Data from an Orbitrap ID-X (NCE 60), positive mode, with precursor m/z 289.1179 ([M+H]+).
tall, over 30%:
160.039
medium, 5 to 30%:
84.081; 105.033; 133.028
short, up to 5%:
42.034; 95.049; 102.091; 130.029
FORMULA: C15H16N2O4
FRAGMENTS: 160.039 C9H6NO2+; 133.028 C8H5O2+; 84.081 C5H10N+
SMILES: CCC1(O)CN(C(=O)CN2C(=O)c3ccccc3C2=O)C1
